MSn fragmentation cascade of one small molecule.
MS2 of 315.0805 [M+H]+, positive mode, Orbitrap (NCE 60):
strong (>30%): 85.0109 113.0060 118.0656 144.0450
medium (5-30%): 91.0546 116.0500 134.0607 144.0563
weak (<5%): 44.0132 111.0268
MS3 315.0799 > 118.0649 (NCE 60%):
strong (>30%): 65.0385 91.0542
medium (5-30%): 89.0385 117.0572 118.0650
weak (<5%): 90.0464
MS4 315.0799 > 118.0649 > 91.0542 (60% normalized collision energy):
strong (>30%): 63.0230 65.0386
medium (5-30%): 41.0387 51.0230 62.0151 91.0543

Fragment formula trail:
C16H15N2O3S+ -(C8H7NO3S)-> C8H8N+ -(CHN)-> C7H7+
{"formula": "C16H14N2O3S", "smiles": "O=C(O)CC(NC(=O)c1ccc2cc[nH]c2c1)c1cccs1"}
